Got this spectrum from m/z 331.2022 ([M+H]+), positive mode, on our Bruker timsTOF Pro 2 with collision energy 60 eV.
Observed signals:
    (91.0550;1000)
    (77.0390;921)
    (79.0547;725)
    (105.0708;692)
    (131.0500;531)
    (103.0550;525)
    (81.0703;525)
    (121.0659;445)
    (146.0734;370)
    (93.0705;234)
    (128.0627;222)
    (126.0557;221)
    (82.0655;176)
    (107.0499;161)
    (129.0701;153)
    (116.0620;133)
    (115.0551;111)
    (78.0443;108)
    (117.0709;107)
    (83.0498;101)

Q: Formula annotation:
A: C19H26N2O3
Q: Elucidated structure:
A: COc1ccccc1C1(CNC(=O)N2CCC3(CCOC3)C2)CC1
